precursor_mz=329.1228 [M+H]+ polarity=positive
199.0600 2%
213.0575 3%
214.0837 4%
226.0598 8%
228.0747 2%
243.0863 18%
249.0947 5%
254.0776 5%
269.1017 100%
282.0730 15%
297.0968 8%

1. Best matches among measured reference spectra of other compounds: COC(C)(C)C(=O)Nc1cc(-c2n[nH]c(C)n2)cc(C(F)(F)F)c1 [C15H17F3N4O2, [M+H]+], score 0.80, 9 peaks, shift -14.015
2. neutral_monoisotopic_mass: 328.1147
3. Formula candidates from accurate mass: C14H15F3N4O2 (+2.5 ppm), C10H22FN4O3PS (+6.4 ppm), C13H19F3O6 (+6.6 ppm); 60 CHNOPSFCl formulas within 10 ppm
4. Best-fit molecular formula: C14H15F3N4O2
5. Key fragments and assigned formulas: 269.1017 C12H12F3N4+, 243.0863 C10H10F3N4+, 226.0598 C10H7F3N3+
6. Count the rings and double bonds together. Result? 8
7. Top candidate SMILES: FC(F)(F)c1cc(NC(=O)C(C)OC)cc(-c2n[nH]c(C)n2)c1
8. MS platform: Bruker timsTOF Pro 2
9. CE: 40 eV
10. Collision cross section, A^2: 181.8
